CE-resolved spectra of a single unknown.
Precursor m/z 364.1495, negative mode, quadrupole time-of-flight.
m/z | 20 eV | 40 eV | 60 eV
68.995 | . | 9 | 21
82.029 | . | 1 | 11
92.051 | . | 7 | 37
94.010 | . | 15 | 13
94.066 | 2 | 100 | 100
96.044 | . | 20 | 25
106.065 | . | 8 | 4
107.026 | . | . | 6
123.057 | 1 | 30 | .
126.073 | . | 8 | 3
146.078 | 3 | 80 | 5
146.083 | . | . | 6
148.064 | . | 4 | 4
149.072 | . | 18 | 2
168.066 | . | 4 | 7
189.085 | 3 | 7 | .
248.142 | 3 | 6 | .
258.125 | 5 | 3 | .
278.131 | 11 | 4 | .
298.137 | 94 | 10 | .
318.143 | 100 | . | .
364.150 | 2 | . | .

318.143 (C14H19F3N3O2-) rules the low-energy spectrum, and 94.066 (C6H8N-) rules the high-energy one.
Q: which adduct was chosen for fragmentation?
[M+HCOO]-
Determine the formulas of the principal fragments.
318.143 C14H19F3N3O2-, 298.137 C14H18F2N3O2-, 278.131 C14H17FN3O2-, 146.078 C7H10F2N-, 123.057 C6H7N2O-, 96.044 C5H6NO-, 94.066 C6H8N-, 92.051 C6H6N-
Which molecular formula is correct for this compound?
C14H20F3N3O2
Structure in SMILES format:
Cc1noc(C)c1CNC(=O)NC(C1CCCC1)C(F)(F)F
